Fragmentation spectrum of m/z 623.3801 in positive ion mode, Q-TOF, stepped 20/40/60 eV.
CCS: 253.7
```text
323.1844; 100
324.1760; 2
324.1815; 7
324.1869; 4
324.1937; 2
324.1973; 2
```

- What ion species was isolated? [2M+Na]+
- neutral_monoisotopic_mass: 300.1950
- What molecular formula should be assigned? C17H24N4O
